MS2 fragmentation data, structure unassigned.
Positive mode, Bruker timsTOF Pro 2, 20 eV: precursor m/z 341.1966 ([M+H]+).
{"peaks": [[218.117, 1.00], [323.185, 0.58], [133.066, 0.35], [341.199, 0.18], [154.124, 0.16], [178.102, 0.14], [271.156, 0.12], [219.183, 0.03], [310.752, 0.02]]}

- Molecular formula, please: C19H24N4O2
- Please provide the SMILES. CC(C)C(=O)N(C)Cc1ccc(C(=O)N2CCc3[nH]ncc3C2)cc1
